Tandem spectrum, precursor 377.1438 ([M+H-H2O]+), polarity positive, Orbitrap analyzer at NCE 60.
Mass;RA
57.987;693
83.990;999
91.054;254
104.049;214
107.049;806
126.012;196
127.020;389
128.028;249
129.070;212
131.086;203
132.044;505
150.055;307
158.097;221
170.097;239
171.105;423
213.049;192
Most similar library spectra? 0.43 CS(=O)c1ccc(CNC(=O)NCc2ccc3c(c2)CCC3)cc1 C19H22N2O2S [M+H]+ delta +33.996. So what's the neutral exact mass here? 394.1463. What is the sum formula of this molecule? C21H22N4O2S. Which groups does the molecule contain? ketone, thioether, benzene ring. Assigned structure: Nn1c(COc2ccccc2)nnc1SCC(=O)c1ccc2c(c1)CCCC2.
